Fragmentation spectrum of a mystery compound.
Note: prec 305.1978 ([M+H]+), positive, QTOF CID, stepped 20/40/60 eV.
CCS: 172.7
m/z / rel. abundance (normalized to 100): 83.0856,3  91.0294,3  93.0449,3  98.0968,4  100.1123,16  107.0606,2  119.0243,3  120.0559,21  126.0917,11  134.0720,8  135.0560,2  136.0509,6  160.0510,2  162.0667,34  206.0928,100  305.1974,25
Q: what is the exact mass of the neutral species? 304.1899
Deduce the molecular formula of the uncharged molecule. C16H24N4O2
Unsaturation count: 7
Write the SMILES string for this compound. O=C(Nc1cccnc1N1CCOCC1)N1CCCCCC1
